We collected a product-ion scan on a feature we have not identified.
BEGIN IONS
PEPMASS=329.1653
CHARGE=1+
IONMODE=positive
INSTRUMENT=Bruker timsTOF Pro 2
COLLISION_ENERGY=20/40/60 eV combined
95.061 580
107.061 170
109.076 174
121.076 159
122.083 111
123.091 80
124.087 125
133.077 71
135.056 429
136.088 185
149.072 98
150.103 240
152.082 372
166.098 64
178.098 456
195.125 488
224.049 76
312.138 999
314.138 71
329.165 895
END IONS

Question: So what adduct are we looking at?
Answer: [M+H]+
Question: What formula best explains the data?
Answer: C14H24N4O3S
Question: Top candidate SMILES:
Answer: Cn1cc(C2CN(S(=O)(=O)CC(C)(C)C)CC2C(N)=O)cn1
